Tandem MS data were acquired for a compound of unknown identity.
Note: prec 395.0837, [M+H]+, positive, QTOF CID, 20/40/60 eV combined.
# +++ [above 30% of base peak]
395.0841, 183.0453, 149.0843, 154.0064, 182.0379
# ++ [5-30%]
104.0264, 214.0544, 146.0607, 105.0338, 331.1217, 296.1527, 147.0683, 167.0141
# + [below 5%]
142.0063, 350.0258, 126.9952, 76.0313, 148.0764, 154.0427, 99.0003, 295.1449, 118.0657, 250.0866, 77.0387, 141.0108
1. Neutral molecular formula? C18H19ClN2O4S
2. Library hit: 3-[(8-chloro-2-methyl-3,4-dihydro-2H-1,4-benzoxazin-4-yl)sulfonyl]-N,N-dimethylbenzamide
3. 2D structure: CC1CN(S(=O)(=O)c2cccc(C(=O)N(C)C)c2)c2cccc(Cl)c2O1
